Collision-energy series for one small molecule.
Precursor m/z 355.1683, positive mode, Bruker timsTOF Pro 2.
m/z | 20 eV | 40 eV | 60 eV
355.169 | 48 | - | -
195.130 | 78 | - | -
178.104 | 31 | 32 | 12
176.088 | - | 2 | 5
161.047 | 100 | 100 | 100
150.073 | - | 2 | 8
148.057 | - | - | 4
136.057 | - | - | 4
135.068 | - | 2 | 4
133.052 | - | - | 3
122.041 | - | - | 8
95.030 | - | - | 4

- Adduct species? [M+H]+
- Candidate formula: C18H19FN6O
- Compound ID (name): 1-[1-(3-fluorophenyl)piperidin-3-yl]-3-{[1,2,4]triazolo[1,5-a]pyridin-2-yl}urea
- Structure, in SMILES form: O=C(Nc1nc2ccccn2n1)NC1CCCN(c2cccc(F)c2)C1
